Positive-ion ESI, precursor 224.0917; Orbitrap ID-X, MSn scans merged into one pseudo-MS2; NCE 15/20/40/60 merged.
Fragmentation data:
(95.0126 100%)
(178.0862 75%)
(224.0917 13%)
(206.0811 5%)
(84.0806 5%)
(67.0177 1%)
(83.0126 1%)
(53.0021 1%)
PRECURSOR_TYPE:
[M+H]+
Candidate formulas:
C11H13NO4 (-0.2 ppm), C9H15F2NOS (+0.8 ppm), C6H14ClN5O2 (+3.7 ppm)
What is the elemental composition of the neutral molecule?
C11H13NO4
What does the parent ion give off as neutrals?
H2O (water) to 206.0811, CH2O2 (formic acid (or H2O + CO)) to 178.0862
Give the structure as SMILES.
C1CCN(C(=O)c2ccco2)C(C(=O)O)C1
